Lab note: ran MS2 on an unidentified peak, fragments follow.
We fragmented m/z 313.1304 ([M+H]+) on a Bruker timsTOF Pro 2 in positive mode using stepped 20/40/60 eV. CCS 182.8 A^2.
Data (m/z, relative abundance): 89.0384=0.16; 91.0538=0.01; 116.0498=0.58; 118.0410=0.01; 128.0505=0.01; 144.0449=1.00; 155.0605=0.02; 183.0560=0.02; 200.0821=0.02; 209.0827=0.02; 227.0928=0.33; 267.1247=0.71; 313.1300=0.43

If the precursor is [M+H]+, then M = 313.1304 - 1.0073 = 312.1231 Da.
Of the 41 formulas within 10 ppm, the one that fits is C16H16N4O3 (+2.8 ppm, RDBE 11).
Fragment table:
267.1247 C15H15N4O+, loss of formic acid (or H2O + CO) (CH2O2)
227.0928 C12H11N4O+, loss of C4H6O2
144.0449 C9H6NO+, loss of C7H11N3O2
116.0498 C8H6N+, loss of C8H11N3O3
89.0384 C7H5+, loss of C9H12N4O3
Formula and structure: C16H16N4O3; O=C(O)C(C)(C)n1cc(NC(=O)c2cccc(CC#N)c2)cn1
Closely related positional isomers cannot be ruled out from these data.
